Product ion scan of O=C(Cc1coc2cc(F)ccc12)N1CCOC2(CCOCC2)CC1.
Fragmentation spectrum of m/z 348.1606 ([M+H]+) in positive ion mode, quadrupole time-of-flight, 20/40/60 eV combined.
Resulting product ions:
74.060 (41), 149.040 (88), 189.035 (39), 232.077 (28), 238.087 (38), 250.088 (100), 348.161 (67)
